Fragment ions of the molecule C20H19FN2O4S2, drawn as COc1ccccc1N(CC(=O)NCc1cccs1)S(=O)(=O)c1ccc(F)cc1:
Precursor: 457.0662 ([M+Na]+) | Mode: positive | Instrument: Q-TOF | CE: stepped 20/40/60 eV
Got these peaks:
457.066: I = 90.4 C20H19FN2NaO4S2+; 300.074: I = 2.6; 298.075: I = 54.4; 283.054: I = 2.0 C15H11N2O2S+; 158.058: I = 100.0 C8H9NNaO+; 135.081: I = 2.0; 119.086: I = 4.9
